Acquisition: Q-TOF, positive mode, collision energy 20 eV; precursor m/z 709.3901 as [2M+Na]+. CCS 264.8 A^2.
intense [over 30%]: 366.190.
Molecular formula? C18H25N5O2
What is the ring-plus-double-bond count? 9
